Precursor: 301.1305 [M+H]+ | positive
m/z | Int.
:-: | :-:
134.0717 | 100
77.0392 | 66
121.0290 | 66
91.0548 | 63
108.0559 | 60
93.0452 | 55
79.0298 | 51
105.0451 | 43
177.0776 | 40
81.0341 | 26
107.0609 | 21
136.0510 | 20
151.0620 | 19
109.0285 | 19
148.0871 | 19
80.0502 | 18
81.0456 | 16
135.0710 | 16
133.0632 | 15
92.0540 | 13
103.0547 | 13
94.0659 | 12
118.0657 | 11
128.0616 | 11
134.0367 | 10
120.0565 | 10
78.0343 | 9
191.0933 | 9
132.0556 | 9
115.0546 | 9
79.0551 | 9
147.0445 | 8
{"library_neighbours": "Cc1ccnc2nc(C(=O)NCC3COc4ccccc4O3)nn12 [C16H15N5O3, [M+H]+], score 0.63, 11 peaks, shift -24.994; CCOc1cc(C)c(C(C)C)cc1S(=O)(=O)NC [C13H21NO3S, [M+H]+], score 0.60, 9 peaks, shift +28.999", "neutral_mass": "300.1222", "candidate_formulas": "C14H21ClN2O3 (-2.8 ppm), C15H16N4O3 (+3.3 ppm), C15H16F4N2 (-5.8 ppm), C13H26Cl2O3 (-8.9 ppm); 37 CHNOPSFCl formulas within 10 ppm", "formula": "C15H16N4O3", "fragments": "134.0717 C7H8N3+; 121.0290 C7H5O2+; 77.0392 C6H5+", "groups": "amide; benzene ring", "name": "6-{[(2,3-dihydro-1,4-benzodioxin-2-yl)methyl](methyl)amino}pyridazine-3-carboxamide", "smiles": "CN(CC1COc2ccccc2O1)c1ccc(C(N)=O)nn1", "instrument": "Bruker timsTOF Pro 2", "collision_energy": "60 eV", "ccs": "165.5"}
